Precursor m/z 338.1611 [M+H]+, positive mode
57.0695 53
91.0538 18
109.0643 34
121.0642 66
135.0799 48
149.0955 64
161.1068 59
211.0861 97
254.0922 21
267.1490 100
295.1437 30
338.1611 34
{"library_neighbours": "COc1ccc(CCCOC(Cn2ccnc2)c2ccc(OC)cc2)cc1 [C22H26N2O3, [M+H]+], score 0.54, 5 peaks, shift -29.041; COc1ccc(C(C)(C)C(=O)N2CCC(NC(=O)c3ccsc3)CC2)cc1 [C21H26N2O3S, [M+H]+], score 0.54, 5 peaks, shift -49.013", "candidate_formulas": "C18H19N5O2 (-0.2 ppm), C15H23ClF3N3 (+1.7 ppm), C13H20ClN9 (+2.4 ppm), C15H20FN5O3 (-3.5 ppm), C17H23NO6 (+3.8 ppm); 18 CHNOPSFCl formulas within 5 ppm", "formula": "C18H19N5O2", "fragments": "149.0955 C10H13O+, 135.0799 C9H11O+, 57.0695 C4H9+", "groups": "amide; benzene ring", "smiles": "c1cc(-n2nnnc2Oc2ccc(C(C)(C)C)cc2)ccc1C(N)=O", "name": "4-[5-(4-tert-butylphenoxy)-1H-tetraazol-1-yl]benzamide", "instrument": "Orbitrap ID-X", "collision_energy": "30% (normalized)"}
